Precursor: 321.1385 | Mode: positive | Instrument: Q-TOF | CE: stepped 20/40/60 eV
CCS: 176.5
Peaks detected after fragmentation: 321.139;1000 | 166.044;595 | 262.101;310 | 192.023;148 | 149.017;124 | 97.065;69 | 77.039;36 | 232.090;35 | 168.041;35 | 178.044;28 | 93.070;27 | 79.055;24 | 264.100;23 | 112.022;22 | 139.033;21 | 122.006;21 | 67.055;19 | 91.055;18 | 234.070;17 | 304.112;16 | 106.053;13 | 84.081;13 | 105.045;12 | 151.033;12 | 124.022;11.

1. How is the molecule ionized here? [M+H]+
2. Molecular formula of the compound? C15H20N4O2S
3. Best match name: 3-({7-methylthieno[3,2-d]pyrimidin-4-yl}amino)-3-(oxan-4-yl)propanamide
4. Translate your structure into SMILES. Cc1csc2c(NC(CC(N)=O)C3CCOCC3)ncnc12
